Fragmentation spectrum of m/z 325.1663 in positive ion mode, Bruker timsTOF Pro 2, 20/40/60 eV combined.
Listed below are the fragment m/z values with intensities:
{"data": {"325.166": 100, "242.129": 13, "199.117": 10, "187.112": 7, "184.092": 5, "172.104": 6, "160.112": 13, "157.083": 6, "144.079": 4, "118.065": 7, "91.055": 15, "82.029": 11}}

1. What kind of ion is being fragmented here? [M+H]+
2. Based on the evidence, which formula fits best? C18H20N4O2
3. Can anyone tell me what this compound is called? 3-methyl-N-[1-(3-methylphenyl)-5-propyl-1H-pyrazol-4-yl]-1,2-oxazole-5-carboxamide
4. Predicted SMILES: CCCc1c(NC(=O)c2cc(C)no2)cnn1-c1cccc(C)c1
